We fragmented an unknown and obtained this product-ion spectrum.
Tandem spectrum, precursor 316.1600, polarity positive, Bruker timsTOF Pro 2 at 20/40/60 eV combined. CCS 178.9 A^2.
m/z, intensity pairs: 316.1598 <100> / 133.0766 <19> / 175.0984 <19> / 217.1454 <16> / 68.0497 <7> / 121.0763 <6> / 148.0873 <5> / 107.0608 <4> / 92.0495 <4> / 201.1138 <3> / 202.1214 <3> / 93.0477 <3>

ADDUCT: [M+H]+
FORMULA: C16H21N5S
SMILES: Cc1cc(Sc2nnc(C(C)C)n2C2CC2)nc(C2CC2)n1
